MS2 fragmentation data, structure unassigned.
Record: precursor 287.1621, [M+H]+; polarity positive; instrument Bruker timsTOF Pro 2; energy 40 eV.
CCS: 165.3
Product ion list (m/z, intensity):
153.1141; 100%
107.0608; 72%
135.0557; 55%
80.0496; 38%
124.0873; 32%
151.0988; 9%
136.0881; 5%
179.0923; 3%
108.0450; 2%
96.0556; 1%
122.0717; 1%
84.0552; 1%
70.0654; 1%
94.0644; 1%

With [M+H]+ as the ion type, we get M = 287.1621 - 1.0073 = 286.1548.
Only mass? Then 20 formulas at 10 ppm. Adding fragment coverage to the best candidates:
C11H19FN6O2 -1.8 ppm, 100%
C14H18N6O +2.1 ppm, 100%
C12H23N4O2P -3.6 ppm, 100%
C13H22N2O5 +6.8 ppm, 83%
C11H22N6OS -9.6 ppm, 100%
Coverage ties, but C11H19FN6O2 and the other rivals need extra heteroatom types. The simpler C14H18N6O is right (+2.1 ppm; RDBE 9).
Candidate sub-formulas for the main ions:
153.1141 C7H13N4+, loss of C7H6N2O
151.0988 C7H11N4+, loss of C7H8N2O
136.0881 C7H10N3+, loss of C7H9N3O
135.0557 C7H7N2O+, loss of C7H12N4
124.0873 C6H10N3+, loss of C8H9N3O
107.0608 C6H7N2+, loss of C8H12N4O
80.0496 C5H6N+, loss of C9H13N5O
Pieces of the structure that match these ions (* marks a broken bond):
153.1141 *N1CCCC(c2nnc[nH]2)C1
151.0988 *N1CCCC(c2nnc[nH]2)C1
136.0881 *CCCC(C*)c1nnc[nH]1
135.0557 *C(=O)c1c[nH]nc1C1CC1
The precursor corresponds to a C14H18N6O species with structure O=C(c1c[nH]nc1C1CC1)N1CCCC(c2nnc[nH]2)C1.
